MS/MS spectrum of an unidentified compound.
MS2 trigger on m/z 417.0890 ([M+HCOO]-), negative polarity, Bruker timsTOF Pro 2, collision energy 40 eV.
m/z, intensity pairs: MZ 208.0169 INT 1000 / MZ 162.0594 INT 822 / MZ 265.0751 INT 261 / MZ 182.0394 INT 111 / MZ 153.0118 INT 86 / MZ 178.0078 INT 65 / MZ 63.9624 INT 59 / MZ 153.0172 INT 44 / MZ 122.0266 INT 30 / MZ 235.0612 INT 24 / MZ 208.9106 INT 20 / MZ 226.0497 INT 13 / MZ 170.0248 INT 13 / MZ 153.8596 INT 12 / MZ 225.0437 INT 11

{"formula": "C16H21ClN2O4S", "smiles": "CC1CN(C(=O)NCc2cc(Cl)cc3c2OCC3)CC(C)S1(=O)=O"}
